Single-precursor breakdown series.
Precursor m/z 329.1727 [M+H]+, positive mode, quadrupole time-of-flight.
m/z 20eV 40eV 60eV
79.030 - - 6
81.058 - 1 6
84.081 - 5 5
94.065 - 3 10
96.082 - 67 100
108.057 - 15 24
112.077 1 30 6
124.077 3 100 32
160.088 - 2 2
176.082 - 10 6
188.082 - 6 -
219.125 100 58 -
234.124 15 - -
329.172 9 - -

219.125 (C11H15N4O+) dominates at low energy and 96.082 (C6H10N+) at high energy.
Q: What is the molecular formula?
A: C16H20N6O2
Q: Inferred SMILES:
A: O=C(Nc1ncccn1)C1CCN(Cc2nc(C3CC3)no2)CC1
Q: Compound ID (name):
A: 1-[(3-cyclopropyl-1,2,4-oxadiazol-5-yl)methyl]-N-(pyrimidin-2-yl)piperidine-4-carboxamide
